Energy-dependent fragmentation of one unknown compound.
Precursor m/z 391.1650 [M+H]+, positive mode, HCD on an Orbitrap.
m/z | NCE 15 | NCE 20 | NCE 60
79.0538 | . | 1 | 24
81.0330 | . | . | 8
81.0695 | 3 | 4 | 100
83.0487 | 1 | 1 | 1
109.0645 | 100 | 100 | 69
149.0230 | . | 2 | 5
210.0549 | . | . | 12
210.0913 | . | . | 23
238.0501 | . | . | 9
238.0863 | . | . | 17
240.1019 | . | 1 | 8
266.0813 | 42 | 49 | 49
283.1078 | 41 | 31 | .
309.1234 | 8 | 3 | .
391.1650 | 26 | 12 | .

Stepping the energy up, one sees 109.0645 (C7H9O+) lose its lead to 81.0695 (C6H9+).
Major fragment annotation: 283.1078 C16H15N2O3+, 266.0813 C16H12NO3+, 238.0863 C15H12NO2+, 210.0913 C14H12NO+, 210.0549 C13H8NO2+, 109.0645 C7H9O+, 81.0695 C6H9+, 79.0538 C6H7+. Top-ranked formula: C23H22N2O4. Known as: 10-ETHYL-N-[1-(2-FURYL)-2-PROPANYL]-11-OXO-10,11-DIHYDRODIBENZO[B,F][1,4]OXAZEPINE-8-CARBOXAMIDE. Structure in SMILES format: C(=O)(NC(C)Cc1ccco1)c1ccc2c(c1)N(CC)C(=O)c1ccccc1O2.
